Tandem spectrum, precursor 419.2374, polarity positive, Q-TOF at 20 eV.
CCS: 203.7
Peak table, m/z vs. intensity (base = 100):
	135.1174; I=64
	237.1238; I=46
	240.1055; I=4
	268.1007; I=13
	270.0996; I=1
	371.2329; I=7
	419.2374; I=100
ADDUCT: [M+H]+
FORMULA: C23H34N2O3S
PRECURSOR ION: C23H35N2O3S+
FRAGMENTS: 268.1007 C13H18NO3S+; 237.1238 C12H17N2O3+; 135.1174 C10H15+
GROUPS: amide; imide; thioether
SMILES: C(CC(C(=O)NC12CC3CC(CC(C3)C1)C2)N1C(=O)C2CCCCC2C1=O)SC
